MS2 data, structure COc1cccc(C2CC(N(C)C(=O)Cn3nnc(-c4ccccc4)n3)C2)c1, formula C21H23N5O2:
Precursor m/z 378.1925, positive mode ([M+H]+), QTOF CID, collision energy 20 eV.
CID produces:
strong (>30%): 161.097 [C11H13O+]
medium (5-30%): 159.081 [C11H11O+] 204.139 [C13H18NO+] 232.134 [C14H18NO2+] 350.187
weak (<5%): 91.055 [C7H7+] 119.050 [C8H7O+] 133.073 247.145 378.193 [C21H24N5O2+]
Collision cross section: 198.1
